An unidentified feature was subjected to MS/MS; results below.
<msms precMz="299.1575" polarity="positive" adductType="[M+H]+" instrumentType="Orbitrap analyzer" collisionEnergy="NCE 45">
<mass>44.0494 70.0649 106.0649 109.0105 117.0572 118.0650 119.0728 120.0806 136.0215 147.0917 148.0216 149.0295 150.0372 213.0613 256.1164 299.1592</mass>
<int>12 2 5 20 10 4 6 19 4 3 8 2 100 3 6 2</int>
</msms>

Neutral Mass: 298.1504
Precursor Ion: C18H23N2S+
Fragments: 150.0372 C8H8NS+, 120.0806 C8H10N+, 109.0105 C6H5S+
Formula: C18H22N2S
Class: Organoheterocyclic compounds > Diazinanes > Piperazines
Groups: secondary amine; aniline nitrogen; benzene ring; piperazine
Smiles: Cc1ccc(Sc2ccccc2N2CCNCC2)c(C)c1
Name: Vortioxetine
